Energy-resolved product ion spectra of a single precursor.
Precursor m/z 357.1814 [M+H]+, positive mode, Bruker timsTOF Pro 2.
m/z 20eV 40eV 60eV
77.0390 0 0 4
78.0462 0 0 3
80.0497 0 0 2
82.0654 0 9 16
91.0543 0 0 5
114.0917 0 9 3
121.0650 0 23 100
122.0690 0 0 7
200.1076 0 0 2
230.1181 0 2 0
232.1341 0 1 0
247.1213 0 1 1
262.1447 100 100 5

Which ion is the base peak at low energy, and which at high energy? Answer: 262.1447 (C15H20NO3+) and 121.0650 (C8H9O+), respectively.
fragments: 262.1447 C15H20NO3+, 121.0650 C8H9O+, 82.0654 C5H8N+
formula: C20H24N2O4
smiles: c1cc(OC)ccc1CC(=O)N1CC(OC)CC1COc1cccnc1
name: 1-[(2S,4R)-4-methoxy-2-[(pyridin-3-yloxy)methyl]pyrrolidin-1-yl]-2-(4-methoxyphenyl)ethan-1-one
